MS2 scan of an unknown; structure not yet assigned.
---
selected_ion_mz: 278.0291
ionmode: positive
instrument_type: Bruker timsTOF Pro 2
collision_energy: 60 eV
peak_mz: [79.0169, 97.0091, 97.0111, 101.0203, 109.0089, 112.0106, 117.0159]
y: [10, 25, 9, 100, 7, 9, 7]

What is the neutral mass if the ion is [M+H]+? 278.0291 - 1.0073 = 277.0218 Da.
Of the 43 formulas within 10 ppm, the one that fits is C10H9F2NO4S (-0.8 ppm, RDBE 6).
Diagnostic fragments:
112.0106 C6H2F2+, loss of C4H8NO4S
109.0089 C6H2FO+, loss of C4H8FNO3S
Candidate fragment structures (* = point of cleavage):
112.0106 *c1ccc(F)c(*)c1F
It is 3-(cyclopropylsulfamoyl)-2,6-difluorobenzoic acid, C10H9F2NO4S; SMILES string O=C(O)c1c(F)ccc(S(=O)(=O)NC2CC2)c1F.
